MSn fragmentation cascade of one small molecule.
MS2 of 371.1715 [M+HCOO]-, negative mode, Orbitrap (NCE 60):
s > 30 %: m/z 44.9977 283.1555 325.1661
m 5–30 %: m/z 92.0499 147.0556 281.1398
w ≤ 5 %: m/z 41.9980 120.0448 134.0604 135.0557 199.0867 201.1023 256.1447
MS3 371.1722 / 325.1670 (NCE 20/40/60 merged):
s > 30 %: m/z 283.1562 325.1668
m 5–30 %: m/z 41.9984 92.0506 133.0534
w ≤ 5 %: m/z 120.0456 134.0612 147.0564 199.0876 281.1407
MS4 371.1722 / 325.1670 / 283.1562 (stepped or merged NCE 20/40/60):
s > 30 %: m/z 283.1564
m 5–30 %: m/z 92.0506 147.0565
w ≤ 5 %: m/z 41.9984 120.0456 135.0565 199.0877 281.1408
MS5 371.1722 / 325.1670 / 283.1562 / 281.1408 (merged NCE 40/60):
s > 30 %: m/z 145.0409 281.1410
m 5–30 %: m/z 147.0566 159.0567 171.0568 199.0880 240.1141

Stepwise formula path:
C19H23N4O4-, minus CH2O2 gives C18H21N4O2-, minus C2H2O gives C16H19N4O-, minus H2 gives C16H17N4O-
Which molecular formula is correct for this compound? C18H22N4O2. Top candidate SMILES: CC(=O)Nc1ccc(C(=O)N2CCCC(c3cnn(C)c3)C2)cc1.
